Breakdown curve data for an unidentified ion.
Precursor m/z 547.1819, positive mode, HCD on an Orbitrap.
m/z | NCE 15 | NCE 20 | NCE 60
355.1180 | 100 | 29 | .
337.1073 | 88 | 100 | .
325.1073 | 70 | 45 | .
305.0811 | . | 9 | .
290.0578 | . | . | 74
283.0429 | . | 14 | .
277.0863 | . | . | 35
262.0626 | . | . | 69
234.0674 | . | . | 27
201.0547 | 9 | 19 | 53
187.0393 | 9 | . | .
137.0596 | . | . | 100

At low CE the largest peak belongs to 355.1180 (C20H19O6+); by high CE, 137.0596 (C8H9O2+) is largest.
ADDUCT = [M+H]+
FORMULA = C27H30O12
CLASS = Phenylpropanoids and polyketides > 2-arylbenzofuran flavonoids
SMILES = COc1cc(C2Oc3c(OC)cc(C=CC(=O)OC4CC(O)(C(=O)O)CC(O)C4O)cc3C2CO)ccc1O
